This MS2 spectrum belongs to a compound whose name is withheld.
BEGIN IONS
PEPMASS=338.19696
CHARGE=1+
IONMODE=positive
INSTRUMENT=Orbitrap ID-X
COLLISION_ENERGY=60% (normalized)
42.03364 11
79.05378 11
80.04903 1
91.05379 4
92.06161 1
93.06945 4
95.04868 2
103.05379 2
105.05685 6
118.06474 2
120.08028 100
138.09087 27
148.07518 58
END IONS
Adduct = [M+H]+
Formula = C19H23N5O
Smiles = CN(C)c1cccc(C(=O)N2CC3CN(c4ncccn4)CC3C2)c1
Name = N,N-dimethyl-3-[5-(pyrimidin-2-yl)-octahydropyrrolo[3,4-c]pyrrole-2-carbonyl]aniline
